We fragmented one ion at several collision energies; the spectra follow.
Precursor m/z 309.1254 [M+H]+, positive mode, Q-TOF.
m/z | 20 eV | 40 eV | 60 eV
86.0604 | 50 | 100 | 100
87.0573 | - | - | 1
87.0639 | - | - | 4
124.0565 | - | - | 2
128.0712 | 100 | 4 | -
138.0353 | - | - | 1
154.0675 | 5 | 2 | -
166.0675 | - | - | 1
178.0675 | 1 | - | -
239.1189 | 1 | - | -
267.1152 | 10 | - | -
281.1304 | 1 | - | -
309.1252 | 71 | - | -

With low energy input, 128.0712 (C6H10NO2+) is the prominent product ion; with high energy input, 86.0604 (C4H8NO+) is.
Fragments: 267.1152 C13H16FN2O3+, 128.0712 C6H10NO2+, 86.0604 C4H8NO+
Formula: C15H17FN2O4
Smiles: CC(=O)N1CCOC(C(=O)N2CCOc3ccc(F)cc32)C1
